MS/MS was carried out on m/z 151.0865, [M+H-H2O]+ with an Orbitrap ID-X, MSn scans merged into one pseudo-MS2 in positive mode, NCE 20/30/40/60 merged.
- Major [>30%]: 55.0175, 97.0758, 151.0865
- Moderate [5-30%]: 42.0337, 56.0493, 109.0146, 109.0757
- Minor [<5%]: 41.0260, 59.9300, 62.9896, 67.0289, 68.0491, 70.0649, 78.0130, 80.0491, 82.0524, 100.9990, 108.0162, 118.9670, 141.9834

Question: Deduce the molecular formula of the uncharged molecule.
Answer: C8H12N2O2
Question: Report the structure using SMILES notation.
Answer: Cc1cc(C)n(CCC(=O)O)n1
Question: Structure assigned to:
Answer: 3-(3,5-dimethyl-1H-pyrazol-1-yl)propanoic acid
